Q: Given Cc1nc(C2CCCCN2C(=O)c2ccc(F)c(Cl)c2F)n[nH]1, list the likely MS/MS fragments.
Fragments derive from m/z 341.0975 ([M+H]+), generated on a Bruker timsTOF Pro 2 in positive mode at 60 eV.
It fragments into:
96.056	3
96.984	11
112.013	6	C6H2F2+
122.072	3	C6H8N3+
134.072	3
146.981	66	C6H2ClF2+
150.103	2	C8H12N3+
174.976	100	C7H2ClF2O+
174.988	23
